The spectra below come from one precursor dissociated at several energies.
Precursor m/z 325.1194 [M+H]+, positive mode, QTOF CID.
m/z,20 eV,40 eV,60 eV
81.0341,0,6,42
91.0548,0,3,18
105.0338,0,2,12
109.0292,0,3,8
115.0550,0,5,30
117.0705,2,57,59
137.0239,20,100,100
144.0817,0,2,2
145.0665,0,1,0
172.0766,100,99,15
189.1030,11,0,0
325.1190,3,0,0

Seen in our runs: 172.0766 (C11H10NO+) tops the low-energy scan, 137.0239 (C7H5O3+) tops the high-energy scan.
1. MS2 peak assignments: 189.1030 C11H13N2O+; 172.0766 C11H10NO+; 137.0239 C7H5O3+; 105.0338 C7H5O+; 81.0341 C5H5O+
2. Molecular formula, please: C18H16N2O4
3. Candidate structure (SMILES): CC(NC(=O)c1ccc(O)cc1O)c1ncc(-c2ccccc2)o1
